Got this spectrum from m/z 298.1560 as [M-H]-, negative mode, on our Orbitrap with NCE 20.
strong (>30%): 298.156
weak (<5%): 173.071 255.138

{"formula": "C17H21N3O2", "precursor_ion": "C17H20N3O2-", "smiles": "c1cc(-c2cnc(C)o2)ccc1NC(=O)CCC1CCNC1"}
